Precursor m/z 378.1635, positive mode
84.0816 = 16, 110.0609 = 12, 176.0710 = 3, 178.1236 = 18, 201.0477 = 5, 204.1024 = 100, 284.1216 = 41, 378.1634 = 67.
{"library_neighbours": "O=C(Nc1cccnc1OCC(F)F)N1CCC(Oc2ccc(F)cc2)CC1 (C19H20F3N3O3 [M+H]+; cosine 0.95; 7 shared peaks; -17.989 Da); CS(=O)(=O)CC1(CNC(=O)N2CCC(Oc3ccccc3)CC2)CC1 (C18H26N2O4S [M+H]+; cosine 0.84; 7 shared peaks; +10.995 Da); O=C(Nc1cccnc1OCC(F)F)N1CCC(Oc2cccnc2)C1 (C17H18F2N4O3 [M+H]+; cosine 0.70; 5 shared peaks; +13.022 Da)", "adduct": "[M+H]+", "neutral_mass": "377.1551", "candidate_formulas": "C21H25ClFNO2 (+1.2 ppm), C20H25FNO3P (+1.6 ppm), C11H23ClF3N7O2 (+2.2 ppm), C19H21F2N3O3 (+3.0 ppm); 91 CHNOPSFCl formulas within 10 ppm", "formula": "C19H21F2N3O3", "groups": "urea; benzene ring; pyridine; piperidine", "smiles": "O=C(Nc1cccnc1OCC(F)F)N1CCC(Oc2ccccc2)CC1", "instrument": "Bruker timsTOF Pro 2", "collision_energy": "20 eV", "ccs": "189.6"}
